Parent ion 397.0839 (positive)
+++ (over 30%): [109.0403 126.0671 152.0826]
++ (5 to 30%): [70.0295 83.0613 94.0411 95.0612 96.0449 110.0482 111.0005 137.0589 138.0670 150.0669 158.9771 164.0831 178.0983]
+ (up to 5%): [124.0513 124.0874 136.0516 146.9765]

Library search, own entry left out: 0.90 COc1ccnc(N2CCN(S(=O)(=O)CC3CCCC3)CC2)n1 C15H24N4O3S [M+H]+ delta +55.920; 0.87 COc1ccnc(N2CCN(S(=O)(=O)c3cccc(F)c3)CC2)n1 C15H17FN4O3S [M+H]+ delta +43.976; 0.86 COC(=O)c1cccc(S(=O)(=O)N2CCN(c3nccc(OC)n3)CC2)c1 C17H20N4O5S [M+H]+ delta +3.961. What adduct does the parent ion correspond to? [M+H]+. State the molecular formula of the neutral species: C17H18Cl2N4O3. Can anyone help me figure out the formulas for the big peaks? 152.0826 C7H10N3O+, 126.0671 C5H8N3O+, 109.0403 C5H5N2O+. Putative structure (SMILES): c1cnc(N2CCN(C(C(=O)O)c3cccc(Cl)c3Cl)CC2)nc1OC. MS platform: Bruker timsTOF Pro 2. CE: 60 eV. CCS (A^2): 191.5.
